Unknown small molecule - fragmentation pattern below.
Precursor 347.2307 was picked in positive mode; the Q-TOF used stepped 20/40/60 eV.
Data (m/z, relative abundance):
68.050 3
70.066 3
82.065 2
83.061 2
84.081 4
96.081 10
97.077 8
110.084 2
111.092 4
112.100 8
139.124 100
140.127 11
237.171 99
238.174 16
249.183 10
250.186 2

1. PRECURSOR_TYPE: [M+H]+
2. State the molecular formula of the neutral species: C16H26N8O
3. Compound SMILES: CCc1noc(C(C)N2CCN(C(C)c3nnnn3C3CC3)CC2)n1
